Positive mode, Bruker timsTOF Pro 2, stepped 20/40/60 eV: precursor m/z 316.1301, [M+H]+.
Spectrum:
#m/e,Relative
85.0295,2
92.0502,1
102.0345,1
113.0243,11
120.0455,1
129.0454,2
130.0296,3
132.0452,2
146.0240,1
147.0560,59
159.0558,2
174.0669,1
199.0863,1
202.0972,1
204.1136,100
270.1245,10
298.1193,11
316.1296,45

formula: C16H17N3O4
groups: carboxylic acid; amide; benzene ring; pyrimidine
smiles: CCN(Cc1nc2ccccc2c(=O)[nH]1)C(=O)C1CC1C(=O)O
name: 2-{ethyl[(4-oxo-3,4-dihydroquinazolin-2-yl)methyl]carbamoyl}cyclopropane-1-carboxylic acid
